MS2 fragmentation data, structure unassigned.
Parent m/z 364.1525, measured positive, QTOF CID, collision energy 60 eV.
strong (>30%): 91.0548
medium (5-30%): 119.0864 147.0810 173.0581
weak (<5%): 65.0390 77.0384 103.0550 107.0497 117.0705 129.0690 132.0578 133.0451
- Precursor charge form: [M+H]+
- Based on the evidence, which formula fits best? C20H20F3NO2
- Compound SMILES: CC1COc2ccccc2C1NC(=O)Cc1cccc(CC(F)(F)F)c1
